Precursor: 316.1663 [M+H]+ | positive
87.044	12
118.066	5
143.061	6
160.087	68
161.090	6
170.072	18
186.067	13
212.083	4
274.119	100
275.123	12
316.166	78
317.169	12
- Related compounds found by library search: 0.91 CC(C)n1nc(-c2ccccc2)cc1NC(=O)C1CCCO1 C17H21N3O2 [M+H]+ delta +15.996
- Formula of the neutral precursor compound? C17H21N3O3
- Neutral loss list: C3H6 (propene) to 274.119
- Translate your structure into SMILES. c1(NC(=O)C2COCCO2)cc(-c2ccccc2)nn1C(C)C
- MS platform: Bruker timsTOF Pro 2
- Which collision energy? 20/40/60 eV combined
- CCS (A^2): 180.3
